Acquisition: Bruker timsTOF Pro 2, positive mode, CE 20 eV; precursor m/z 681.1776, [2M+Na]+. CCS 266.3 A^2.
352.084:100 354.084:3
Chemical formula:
C15H15N5O2S
